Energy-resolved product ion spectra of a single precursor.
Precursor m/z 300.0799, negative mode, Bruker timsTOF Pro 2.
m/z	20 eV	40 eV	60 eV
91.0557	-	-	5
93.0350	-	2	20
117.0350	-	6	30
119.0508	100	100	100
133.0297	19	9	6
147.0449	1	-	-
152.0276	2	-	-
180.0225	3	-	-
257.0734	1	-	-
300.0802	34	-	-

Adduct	[M-H]-
Fragments	133.0297 C8H5O2-; 119.0508 C8H7O-; 117.0350 C8H5O-; 93.0350 C6H5O-
Formula	C17H16ClNO2
Smiles	Cc1ccc(Cl)cc1CNC(=O)C1COc2ccccc21
